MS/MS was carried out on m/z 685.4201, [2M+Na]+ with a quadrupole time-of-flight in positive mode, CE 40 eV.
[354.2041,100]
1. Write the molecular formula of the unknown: C20H29NO3
